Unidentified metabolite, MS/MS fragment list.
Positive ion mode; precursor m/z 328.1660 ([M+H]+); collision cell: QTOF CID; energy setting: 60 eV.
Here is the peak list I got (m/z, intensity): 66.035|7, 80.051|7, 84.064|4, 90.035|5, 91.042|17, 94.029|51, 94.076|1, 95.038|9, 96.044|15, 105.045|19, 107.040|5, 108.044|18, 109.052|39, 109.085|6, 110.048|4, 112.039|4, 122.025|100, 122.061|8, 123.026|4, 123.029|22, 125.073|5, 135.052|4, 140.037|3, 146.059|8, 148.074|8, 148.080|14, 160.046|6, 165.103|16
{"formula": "C18H21N3O3", "smiles": "CC(C)Oc1cc(CN(C(=O)c2cccnc2O)C2CC2)ccn1", "name": "N-cyclopropyl-2-hydroxy-N-{[2-(propan-2-yloxy)pyridin-4-yl]methyl}pyridine-3-carboxamide"}
